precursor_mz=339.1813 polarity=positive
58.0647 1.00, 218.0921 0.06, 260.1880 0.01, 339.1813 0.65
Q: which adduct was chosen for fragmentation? [M+H]+. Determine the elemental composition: C19H22N4O2. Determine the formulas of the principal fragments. 218.0921 C11H12N3O2+; 58.0647 C3H8N+. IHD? 11. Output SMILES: CN(C)Cc1noc2ccc(NC(=O)NCCc3ccccc3)cc12. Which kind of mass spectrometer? Orbitrap ID-X. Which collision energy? NCE 20%.
